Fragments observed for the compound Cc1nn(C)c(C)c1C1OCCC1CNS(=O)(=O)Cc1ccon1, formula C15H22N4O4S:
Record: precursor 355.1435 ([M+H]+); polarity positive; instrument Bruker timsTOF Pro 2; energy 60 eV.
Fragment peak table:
strong (>30%): 179.119 [C10H15N2O+] 151.123 [C9H15N2+] 139.087 [C7H11N2O+] 137.108 [C8H13N2+] 135.092 [C8H11N2+] 123.092 [C7H11N2+] 111.091 [C6H11N2+] 83.049 [C5H7O+] 82.029 [C4H4NO+]
medium (5-30%): 150.116 [C9H14N2+] 149.107 [C9H13N2+] 109.075 [C6H9N2+]
Collision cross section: 175.3
